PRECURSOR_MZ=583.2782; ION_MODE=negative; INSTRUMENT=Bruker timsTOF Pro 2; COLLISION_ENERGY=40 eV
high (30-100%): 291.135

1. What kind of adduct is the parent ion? [2M-H]-
2. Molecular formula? C15H20N2O4
3. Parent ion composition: C30H39N4O8-
